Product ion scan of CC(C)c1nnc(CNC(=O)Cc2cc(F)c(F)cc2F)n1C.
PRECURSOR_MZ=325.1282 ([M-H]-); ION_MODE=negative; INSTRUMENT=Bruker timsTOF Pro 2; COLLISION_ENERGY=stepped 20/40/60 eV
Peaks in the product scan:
(105.013,44)(C7H2F-) (125.019,137)(C7H3F2-) (125.022,53) (145.027,1000)(C7H4F3-) (167.019,408) (180.026,46)(C9H4F2NO-) (305.121,780)(C15H15F2N4O-) (306.129,106)(C15H16F2N4O-)
CCS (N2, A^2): 183.1
